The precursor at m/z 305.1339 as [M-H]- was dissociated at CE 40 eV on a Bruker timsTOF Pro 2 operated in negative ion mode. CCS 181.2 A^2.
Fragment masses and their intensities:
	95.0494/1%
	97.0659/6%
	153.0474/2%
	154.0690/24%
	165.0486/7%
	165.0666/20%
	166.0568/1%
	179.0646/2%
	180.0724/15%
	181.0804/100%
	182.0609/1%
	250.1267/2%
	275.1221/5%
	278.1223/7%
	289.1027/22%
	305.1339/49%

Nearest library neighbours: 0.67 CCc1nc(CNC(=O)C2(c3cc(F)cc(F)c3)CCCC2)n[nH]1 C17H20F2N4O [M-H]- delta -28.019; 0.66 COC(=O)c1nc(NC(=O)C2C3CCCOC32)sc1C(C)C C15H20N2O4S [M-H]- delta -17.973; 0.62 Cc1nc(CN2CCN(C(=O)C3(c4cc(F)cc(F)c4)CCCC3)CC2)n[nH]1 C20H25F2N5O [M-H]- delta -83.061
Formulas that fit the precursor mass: C9H22N8S2 (+1.0 ppm), C16H22N2O2S (+3.2 ppm), C18H20F2O2 (-6.4 ppm), C9H22F3N4O2P (-6.8 ppm), C8H21ClF2N6O2 (+9.5 ppm); 33 CHNOPSFCl formulas within 10 ppm
Chemical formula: C16H22N2O2S
Top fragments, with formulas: 289.1027 C15H17N2O2S-, 278.1223 C15H20NO2S-, 181.0804 C9H13N2S-, 180.0724 C9H12N2S-, 154.0690 C8H12NS-
Give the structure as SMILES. C=CC1OCCC1C(=O)Nc1nc2c(s1)CCCC2(C)C
So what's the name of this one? rac-(2R,3S)-N-(4,4-dimethyl-4,5,6,7-tetrahydro-1,3-benzothiazol-2-yl)-2-ethenyloxolane-3-carboxamide
